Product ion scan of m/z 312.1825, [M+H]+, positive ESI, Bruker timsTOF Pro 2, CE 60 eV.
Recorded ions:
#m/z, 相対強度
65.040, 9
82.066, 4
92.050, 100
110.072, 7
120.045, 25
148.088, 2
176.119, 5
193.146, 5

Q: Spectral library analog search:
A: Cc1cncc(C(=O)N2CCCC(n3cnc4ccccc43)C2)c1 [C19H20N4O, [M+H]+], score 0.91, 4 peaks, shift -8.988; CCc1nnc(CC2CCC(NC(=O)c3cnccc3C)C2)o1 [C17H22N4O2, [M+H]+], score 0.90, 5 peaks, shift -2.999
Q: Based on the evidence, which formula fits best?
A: C17H21N5O
Q: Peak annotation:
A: 120.045 C7H6NO+, 92.050 C6H6N+, 65.040 C5H5+
Q: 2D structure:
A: Cc1ccncc1C(=O)N1CCC(c2nnc3n2CCC3)CC1
Q: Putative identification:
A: 4-methyl-3-(4-{5H,6H,7H-pyrrolo[2,1-c][1,2,4]triazol-3-yl}piperidine-1-carbonyl)pyridine
